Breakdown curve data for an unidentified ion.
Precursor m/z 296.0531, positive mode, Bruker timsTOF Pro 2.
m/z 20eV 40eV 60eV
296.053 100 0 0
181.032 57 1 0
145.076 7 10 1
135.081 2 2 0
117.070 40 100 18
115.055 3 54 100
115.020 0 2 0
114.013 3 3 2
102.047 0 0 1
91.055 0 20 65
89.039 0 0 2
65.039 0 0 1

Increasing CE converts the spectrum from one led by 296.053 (C12H14N3O2S2+) to one led by 115.055 (C9H7+).
{"adduct": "[M+H]+", "fragments": "181.032 C9H9O2S+, 117.070 C9H9+, 115.055 C9H7+, 91.055 C7H7+", "formula": "C12H13N3O2S2", "smiles": "CN(c1nncs1)S(=O)(=O)c1ccc2c(c1)CCC2", "name": "N-methyl-N-(1,3,4-thiadiazol-2-yl)-2,3-dihydro-1H-indene-5-sulfonamide"}
